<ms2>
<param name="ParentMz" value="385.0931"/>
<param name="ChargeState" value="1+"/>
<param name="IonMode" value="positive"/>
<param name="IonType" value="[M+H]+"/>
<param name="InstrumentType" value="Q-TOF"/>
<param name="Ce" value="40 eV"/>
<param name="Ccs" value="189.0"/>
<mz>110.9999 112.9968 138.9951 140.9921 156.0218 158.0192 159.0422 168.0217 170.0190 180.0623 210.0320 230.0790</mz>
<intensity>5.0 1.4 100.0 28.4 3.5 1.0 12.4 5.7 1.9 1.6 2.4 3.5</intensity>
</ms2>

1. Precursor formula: C18H17ClF3N2O2+
2. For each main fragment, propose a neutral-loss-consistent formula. 230.0790 C11H11F3NO+; 159.0422 C8H6F3+; 138.9951 C7H4ClO+
3. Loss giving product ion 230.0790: C7H6ClNO
4. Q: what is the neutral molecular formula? C18H16ClF3N2O2
5. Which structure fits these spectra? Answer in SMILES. C(CC(=O)NCc1cccc(C(F)(F)F)c1)NC(=O)c1ccccc1Cl
